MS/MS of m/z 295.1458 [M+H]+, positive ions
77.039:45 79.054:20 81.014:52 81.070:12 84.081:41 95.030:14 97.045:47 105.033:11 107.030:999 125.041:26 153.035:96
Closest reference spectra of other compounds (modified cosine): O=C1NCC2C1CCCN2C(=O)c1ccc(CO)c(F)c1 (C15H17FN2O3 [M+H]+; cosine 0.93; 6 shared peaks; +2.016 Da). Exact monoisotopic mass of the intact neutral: 294.1380. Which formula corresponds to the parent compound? C15H19FN2O3. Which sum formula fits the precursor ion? C15H20FN2O3+. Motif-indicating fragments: 84.081 = tetrahydropyridinium (piperidine type); 77.039 = phenyl. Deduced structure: CC1(C)NC(=O)CCC1NC(=O)c1ccc(CO)c(F)c1. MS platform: Bruker timsTOF Pro 2. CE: 60 eV. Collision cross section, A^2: 173.0.
